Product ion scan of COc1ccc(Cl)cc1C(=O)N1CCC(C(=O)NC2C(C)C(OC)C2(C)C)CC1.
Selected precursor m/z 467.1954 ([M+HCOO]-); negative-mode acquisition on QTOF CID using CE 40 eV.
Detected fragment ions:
strong (>30%): 111.0000 421.1901
medium (5-30%): 184.0140 184.0180 389.1691 421.2038 422.1868
weak (<5%): 110.0602 120.0452 141.0049 389.1652
